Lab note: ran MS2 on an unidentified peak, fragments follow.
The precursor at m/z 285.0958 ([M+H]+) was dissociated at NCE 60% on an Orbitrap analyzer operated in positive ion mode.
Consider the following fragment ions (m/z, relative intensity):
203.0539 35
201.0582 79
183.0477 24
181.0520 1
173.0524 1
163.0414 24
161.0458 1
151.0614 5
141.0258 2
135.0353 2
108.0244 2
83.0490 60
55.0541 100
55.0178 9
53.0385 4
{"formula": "C12H11F3N4O", "smiles": "CC1CC1C(=O)Nc1n[nH]c2nc(C(F)(F)F)ccc12"}
